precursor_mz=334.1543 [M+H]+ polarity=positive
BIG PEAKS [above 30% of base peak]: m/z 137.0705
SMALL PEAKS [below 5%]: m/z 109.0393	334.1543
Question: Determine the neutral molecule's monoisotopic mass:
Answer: 333.1477
Question: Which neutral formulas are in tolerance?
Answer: C12H20F5N3O2 (-1.6 ppm), C20H19N3O2 (-2.1 ppm), C11H21FN7O2P (-2.4 ppm), C13H19N9S (-4.2 ppm), C14H24ClN3O4 (+4.5 ppm); 21 CHNOPSFCl formulas within 5 ppm
Question: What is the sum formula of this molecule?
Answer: C20H19N3O2
Question: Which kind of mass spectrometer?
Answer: Orbitrap ID-X
Question: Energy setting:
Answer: NCE 20
